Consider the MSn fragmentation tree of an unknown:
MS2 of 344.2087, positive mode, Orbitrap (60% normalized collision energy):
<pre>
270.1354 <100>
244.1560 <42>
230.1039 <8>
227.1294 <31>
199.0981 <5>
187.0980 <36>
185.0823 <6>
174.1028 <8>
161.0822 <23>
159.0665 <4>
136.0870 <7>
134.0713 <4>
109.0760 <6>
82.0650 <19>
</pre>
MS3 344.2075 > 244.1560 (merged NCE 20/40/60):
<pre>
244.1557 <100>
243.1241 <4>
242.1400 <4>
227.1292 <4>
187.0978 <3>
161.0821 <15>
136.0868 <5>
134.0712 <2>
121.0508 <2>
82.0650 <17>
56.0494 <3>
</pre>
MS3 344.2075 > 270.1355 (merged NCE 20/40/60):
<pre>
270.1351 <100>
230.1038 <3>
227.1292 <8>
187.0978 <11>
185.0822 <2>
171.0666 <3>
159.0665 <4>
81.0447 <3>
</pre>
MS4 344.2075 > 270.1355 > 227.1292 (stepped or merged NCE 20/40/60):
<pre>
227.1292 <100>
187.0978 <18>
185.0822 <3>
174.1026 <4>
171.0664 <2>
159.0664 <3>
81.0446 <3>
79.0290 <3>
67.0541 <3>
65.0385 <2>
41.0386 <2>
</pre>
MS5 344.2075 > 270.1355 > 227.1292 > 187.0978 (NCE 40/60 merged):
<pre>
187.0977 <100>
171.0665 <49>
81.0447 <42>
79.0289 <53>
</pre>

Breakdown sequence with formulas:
C18H26N5O2+ -(C5H8O2)-> C13H18N5+
C18H26N5O2+ -(C4H10O)-> C14H16N5O+ -(CHNO)-> C13H15N4+ -(C3H4)-> C10H11N4+
Q: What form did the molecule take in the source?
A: [M+H]+
Q: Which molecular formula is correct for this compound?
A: C18H25N5O2
Q: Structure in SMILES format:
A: CC(C)(C)OC(=O)N1CCC(c2nnc3ccc(C4CC4)nn23)CC1
Q: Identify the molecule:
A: tert-butyl 4-{6-cyclopropyl-[1,2,4]triazolo[4,3-b]pyridazin-3-yl}piperidine-1-carboxylate
